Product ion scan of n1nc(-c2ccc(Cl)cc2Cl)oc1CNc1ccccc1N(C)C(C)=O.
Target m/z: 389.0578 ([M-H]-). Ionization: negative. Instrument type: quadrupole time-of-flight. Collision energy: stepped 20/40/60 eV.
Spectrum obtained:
202.1001[2]
212.9615[27] (C8H3Cl2N2O-)
213.0016[2]
295.0428[6]
332.0240[3]
347.0461[100] (C16H13Cl2N4O-)
353.0785[7] (C18H14ClN4O2-)
389.0578[79] (C18H15Cl2N4O2-)
CCS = 193.6
